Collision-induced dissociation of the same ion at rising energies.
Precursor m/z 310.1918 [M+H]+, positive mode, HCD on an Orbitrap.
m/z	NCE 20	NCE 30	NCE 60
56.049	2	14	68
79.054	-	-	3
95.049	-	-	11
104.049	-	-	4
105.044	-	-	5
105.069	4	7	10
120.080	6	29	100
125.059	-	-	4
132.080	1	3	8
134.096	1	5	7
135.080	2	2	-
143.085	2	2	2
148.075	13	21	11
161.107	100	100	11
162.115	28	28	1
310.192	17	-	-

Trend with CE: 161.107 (C10H13N2+) dominant early, 120.080 (C8H10N+) dominant late.
For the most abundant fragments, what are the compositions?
162.115 C10H14N2+; 161.107 C10H13N2+; 148.075 C9H10NO+; 120.080 C8H10N+; 105.069 C8H9+; 95.049 C6H7O+; 56.049 C3H6N+
Give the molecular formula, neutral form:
C19H23N3O
Which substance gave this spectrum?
N-(1-(4-METHOXYPHENYL)ETHYLIDENE)-4-PHENYL-1-PIPERAZINAMINE
SMILES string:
COc1ccc(C(C)=NN2CCN(c3ccccc3)CC2)cc1
